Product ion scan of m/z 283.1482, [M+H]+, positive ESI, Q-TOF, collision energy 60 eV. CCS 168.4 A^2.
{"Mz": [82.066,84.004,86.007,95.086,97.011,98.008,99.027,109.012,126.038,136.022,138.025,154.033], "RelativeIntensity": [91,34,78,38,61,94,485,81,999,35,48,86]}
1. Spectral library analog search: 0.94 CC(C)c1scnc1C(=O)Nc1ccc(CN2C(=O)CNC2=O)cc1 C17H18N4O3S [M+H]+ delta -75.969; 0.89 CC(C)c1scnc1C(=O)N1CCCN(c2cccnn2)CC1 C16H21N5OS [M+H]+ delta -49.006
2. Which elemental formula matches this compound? C14H22N2O2S
3. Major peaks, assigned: 154.033 C7H8NOS+, 126.038 C6H8NS+, 82.066 C5H8N+
4. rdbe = 5
5. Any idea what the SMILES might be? CC(C)c1scnc1C(=O)NC(CO)C1CCCC1
6. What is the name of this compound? N-(1-cyclopentyl-2-hydroxyethyl)-5-(propan-2-yl)-1,3-thiazole-4-carboxamide
